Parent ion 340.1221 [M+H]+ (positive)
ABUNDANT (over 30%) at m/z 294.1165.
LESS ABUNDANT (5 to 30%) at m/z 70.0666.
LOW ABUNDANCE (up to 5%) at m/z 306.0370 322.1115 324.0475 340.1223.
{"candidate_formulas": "C10H20F3NO8 (+2.1 ppm), C16H21NO5S (+2.3 ppm), C13H20ClF2N3O3 (-3.8 ppm), C9H15F6N5O2 (+5.4 ppm); 64 CHNOPSFCl formulas within 10 ppm", "formula": "C16H21NO5S", "smiles": "O=C(O)C1CCCN1C(=O)CS(=O)(=O)CCCc1ccccc1", "instrument": "Bruker timsTOF Pro 2", "collision_energy": "20 eV", "ccs": "172.7"}
